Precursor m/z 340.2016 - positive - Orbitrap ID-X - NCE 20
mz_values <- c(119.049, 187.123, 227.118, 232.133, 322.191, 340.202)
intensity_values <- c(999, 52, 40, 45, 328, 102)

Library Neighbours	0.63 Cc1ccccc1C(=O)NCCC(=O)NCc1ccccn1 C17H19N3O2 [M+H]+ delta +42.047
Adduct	[M+H]+
Candidate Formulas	C20H25N3O2 (-1.0 ppm), C13H25N9S (-3.1 ppm), C17H26FN3O3 (-4.4 ppm); 14 CHNOPSFCl formulas within 5 ppm
Formula	C20H25N3O2
Fragments	322.191 C20H24N3O+; 187.123 C12H15N2+; 119.049 C8H7O+
Neutral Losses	H2O (water) to 322.191
Rdbe	10
Class	Benzenoids > Benzene and substituted derivatives > Anilides
Smiles	Cc1ccc(C(=O)NCCCCCC(=O)Nc2ccccc2N)cc1
